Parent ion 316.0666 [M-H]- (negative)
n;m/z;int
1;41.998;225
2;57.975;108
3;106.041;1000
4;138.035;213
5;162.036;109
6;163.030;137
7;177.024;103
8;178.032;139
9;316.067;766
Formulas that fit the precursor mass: C14H12FN5OS (-2.5 ppm), C12H15NO9 (-2.5 ppm), C9H15F3N3O4P (-4.3 ppm); 26 CHNOPSFCl formulas within 5 ppm
Determine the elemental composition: C14H12FN5OS
Key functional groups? thioether, benzene ring, pyrimidine, aryl fluoride
Top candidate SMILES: Cc1cc(N)nc(SCc2nnc(-c3ccc(F)cc3)o2)n1
Which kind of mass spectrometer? Orbitrap ID-X
Which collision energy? merged NCE 20/30/60
